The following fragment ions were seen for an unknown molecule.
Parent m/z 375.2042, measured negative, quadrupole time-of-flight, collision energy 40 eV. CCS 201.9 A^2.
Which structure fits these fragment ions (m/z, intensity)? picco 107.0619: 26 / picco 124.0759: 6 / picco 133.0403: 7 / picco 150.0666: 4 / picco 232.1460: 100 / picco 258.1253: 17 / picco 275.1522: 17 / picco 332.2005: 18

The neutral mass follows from [M-H]- as 375.2042 + 1.0073 = 376.2115 Da.
44 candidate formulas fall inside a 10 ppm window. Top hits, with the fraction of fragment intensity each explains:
C12H28N10O2S -0.7 ppm, 100%
C19H28N4O4 +1.1 ppm, 100%
C13H29N8O3P +3.9 ppm, 100%
C12H25FN10O3 +5.2 ppm, 100%
Candidate C19H28N4O4 preferred (+1.1 ppm, RDBE 8); candidates such as C12H28N10O2S achieve the same coverage only with more heteroatom kinds.
Top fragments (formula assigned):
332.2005 C18H26N3O3-, loss of isocyanic acid (CHNO)
275.1522 C14H19N4O2-, loss of C5H8O2 (Boc group as isobutene + CO2)
258.1253 C14H16N3O2-, loss of C5H11NO2
232.1460 C13H18N3O-, loss of C6H9NO3
107.0619 C6H7N2-, loss of C13H20N2O4
Bond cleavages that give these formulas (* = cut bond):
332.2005 *Nc1cccc(NC(=O)C2CCCN(C(=O)OC(C)(C)C)C2C)c1
275.1522 *N1CCCC(C(=O)Nc2cccc(NC(N)=O)c2)C1C
232.1460 *Nc1cccc(NC(=O)C2CCCN(*)C2C)c1
107.0619 *Nc1cccc(N*)c1
Confirmed: CC1C(C(=O)Nc2cccc(NC(N)=O)c2)CCCN1C(=O)OC(C)(C)C (C19H28N4O4).
